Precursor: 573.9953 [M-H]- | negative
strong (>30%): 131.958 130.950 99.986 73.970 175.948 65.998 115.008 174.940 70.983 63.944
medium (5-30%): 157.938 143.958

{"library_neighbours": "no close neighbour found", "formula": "C17H17N7O8S4", "fragments": "175.948 C4H2NO3S2-; 157.938 C4NO2S2-; 131.958 C3H2NOS2-; 130.950 C3HNOS2-; 115.008 C2H3N4S-; 99.986 C3H2NOS-; 70.983 C2HNS-; 65.998 C3NO-", "class": "Lactams / Beta lactams", "smiles": "COC1(NC(=O)C2SC(=C(C(N)=O)C(=O)O)S2)C(=O)N2C(C(=O)O)=C(CSc3nnnn3C)CSC21", "name": "cefotetan", "instrument": "Orbitrap ID-X", "collision_energy": "NCE 60%"}
